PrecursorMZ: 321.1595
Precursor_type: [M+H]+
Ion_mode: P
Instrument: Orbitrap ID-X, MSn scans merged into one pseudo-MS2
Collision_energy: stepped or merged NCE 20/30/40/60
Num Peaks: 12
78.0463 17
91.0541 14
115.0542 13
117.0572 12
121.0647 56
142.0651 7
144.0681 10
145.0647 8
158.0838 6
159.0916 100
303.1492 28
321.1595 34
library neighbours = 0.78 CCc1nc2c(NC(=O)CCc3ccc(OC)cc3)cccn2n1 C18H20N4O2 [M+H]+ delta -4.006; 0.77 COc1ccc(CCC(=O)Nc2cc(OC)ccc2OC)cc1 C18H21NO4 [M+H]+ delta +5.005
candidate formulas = C20H20N2O2 (-0.8 ppm), C11H22FN6O2P (-1.1 ppm), C13H20N8S (-2.9 ppm), C15H23F3N2S (-3.7 ppm), C17H21FN2O3 (-4.4 ppm); 18 CHNOPSFCl formulas within 5 ppm
formula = C20H20N2O2
fragments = 303.1492 C20H19N2O+, 159.0916 C10H11N2+, 121.0647 C8H9O+, 91.0541 C7H7+, 78.0463 C6H6+
diagnostic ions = 121.0647 = methoxybenzyl; 91.0541 = benzyl/tropylium
smiles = COc1ccc(CCC(=O)Nc2cccc3ccc(C)nc23)cc1
